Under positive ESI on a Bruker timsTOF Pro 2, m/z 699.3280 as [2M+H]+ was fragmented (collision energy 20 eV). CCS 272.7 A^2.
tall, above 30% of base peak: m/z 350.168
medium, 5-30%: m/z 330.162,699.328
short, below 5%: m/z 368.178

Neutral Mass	349.1602
Formula	C18H21F2N3O2
